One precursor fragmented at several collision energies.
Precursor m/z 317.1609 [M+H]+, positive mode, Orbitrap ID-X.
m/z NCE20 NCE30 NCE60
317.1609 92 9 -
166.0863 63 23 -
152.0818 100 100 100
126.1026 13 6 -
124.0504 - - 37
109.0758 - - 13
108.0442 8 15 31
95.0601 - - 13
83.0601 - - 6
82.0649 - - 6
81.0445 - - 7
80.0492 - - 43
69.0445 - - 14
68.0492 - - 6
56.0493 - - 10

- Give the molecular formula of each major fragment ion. 166.0863 C9H12NO2+, 152.0818 C7H10N3O+, 126.1026 C6H12N3+, 124.0504 C5H6N3O+, 109.0758 C6H9N2+, 108.0442 C6H6NO+, 95.0601 C5H7N2+, 80.0492 C5H6N+
- From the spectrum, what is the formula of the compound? C16H20N4O3
- Suggested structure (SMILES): CCc1nn(C)cc1NC(=O)Nc1ccc2c(c1)OC(C)(C)O2
